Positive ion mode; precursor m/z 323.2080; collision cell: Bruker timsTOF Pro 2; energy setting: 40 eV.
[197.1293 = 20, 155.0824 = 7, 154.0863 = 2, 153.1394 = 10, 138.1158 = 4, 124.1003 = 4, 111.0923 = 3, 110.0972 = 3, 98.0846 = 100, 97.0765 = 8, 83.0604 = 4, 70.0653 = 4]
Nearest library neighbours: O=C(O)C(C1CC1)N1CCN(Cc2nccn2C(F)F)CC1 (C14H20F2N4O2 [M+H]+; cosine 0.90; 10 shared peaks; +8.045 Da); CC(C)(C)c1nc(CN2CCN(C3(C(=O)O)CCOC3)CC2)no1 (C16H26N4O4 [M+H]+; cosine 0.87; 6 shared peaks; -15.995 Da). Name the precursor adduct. [M+H]+. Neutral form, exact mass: 322.2005. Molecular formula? C16H26N4O3. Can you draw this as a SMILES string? CC1CC(N2CCN(Cc3noc(C(C)(C)C)n3)CC2)C(=O)O1.
